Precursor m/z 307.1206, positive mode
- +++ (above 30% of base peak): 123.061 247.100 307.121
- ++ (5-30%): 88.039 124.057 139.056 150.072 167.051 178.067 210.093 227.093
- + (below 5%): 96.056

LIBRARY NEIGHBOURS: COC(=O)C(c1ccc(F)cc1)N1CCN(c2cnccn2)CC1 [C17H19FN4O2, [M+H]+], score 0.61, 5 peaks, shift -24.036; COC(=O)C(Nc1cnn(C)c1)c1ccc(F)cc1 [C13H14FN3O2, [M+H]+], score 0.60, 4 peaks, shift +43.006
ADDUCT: [M+H]+
FORMULA: C14H15FN4O3
FRAGMENTS: 247.100 C12H12FN4O+, 227.093 C12H11N4O+, 210.093 C11H13FNO2+, 178.067 C10H9FNO+, 167.051 C9H8FO2+, 139.056 C8H8FO+, 124.057 C7H7FN+, 123.061 C8H8F+
SMILES: COC(=O)C(NC(=O)C(C)n1cncn1)c1ccccc1F
INSTRUMENT: Bruker timsTOF Pro 2
COLLISION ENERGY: 20 eV
CCS: 172.9
